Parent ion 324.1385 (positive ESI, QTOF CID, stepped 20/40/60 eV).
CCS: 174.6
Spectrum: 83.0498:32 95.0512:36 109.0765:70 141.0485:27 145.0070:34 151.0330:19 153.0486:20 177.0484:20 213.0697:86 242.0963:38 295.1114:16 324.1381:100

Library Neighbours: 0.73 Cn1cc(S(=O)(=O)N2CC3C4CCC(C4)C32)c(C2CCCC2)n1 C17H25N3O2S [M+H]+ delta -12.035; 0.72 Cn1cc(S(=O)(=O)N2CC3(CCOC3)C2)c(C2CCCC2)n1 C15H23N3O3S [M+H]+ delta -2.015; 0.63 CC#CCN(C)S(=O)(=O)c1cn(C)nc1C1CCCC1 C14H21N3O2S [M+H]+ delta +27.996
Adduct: [M+H]+
Formula: C15H21N3O3S
Precursor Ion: C15H22N3O3S+
Smiles: Cn1cc(S(=O)(=O)NCCc2ccco2)c(C2CCCC2)n1
